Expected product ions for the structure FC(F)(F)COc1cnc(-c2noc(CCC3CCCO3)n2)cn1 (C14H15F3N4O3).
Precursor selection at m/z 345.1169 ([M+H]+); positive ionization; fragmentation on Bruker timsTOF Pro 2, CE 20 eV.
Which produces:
- abundant (30-100%): 345.1174
- less abundant (5-30%): 81.0708 84.0453 126.0919 127.0759 219.0495 220.0336
CCS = 175.2
